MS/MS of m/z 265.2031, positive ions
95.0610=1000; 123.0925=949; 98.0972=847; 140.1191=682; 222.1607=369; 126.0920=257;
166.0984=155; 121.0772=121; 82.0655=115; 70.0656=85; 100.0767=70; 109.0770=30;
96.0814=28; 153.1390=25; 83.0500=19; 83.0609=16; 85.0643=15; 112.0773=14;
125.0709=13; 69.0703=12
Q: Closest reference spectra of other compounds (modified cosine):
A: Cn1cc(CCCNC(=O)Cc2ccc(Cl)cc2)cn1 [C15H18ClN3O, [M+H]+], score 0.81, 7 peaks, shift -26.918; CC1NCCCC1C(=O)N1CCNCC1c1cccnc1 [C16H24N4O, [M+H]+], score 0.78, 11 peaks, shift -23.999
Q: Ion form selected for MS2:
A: [M+H]+
Q: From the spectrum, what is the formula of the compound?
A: C14H24N4O
Q: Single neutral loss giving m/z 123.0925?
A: C7H14N2O
Q: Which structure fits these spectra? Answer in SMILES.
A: Cc1[nH]ncc1CCCNC(=O)C1CCCNC1C
Q: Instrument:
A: Bruker timsTOF Pro 2
Q: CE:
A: 40 eV
Q: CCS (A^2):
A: 163.4
